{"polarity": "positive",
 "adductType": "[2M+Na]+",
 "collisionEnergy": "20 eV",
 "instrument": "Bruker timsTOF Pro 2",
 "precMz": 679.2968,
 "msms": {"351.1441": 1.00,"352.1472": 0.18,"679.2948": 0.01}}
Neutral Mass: 328.1535
Formula: C17H20N4O3
